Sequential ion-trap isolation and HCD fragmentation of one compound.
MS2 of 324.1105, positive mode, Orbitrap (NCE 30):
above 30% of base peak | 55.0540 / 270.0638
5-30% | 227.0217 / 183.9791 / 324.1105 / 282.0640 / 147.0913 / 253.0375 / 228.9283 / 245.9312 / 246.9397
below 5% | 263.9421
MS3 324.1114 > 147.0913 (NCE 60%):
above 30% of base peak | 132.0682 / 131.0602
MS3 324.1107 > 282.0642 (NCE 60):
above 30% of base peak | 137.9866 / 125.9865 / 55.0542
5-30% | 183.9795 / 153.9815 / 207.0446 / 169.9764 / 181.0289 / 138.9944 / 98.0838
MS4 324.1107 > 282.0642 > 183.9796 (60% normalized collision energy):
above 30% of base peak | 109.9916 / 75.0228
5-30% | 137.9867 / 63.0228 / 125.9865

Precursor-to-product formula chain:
C15H19ClN3O3+ -(C6H8ClNO3)-> C9H11N2+
C15H19ClN3O3+ -(C3H6)-> C12H13ClN3O3+ -(C5H10N2)-> C7H3ClNO3+
The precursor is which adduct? [M+H]+. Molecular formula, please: C15H18ClN3O3. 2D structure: c1cc(C(=O)N2CCN(CC3CC3)CC2)c(Cl)cc1[N+](=O)[O-].
